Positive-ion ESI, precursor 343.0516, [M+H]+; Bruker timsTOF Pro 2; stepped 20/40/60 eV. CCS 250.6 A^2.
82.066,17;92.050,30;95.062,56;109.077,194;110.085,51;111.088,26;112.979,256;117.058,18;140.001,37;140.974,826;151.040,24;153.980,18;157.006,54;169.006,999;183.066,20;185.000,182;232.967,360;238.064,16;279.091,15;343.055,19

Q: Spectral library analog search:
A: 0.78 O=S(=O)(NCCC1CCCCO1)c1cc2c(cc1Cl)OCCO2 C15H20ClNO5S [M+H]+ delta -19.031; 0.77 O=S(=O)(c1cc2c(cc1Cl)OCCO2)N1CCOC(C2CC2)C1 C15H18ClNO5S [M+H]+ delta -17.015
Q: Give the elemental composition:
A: C14H15ClN2O4S
Q: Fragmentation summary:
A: 232.967 C8H6ClO4S+; 157.006 C7H6ClO2+; 140.974 C6H2ClO2+; 112.979 C5H2ClO+; 109.077 C6H9N2+
Q: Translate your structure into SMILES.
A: CC1(C)CC1(C#N)NS(=O)(=O)c1cc2c(cc1Cl)OCCO2
Q: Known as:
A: 7-chloro-N-(1-cyano-2,2-dimethylcyclopropyl)-2,3-dihydro-1,4-benzodioxine-6-sulfonamide
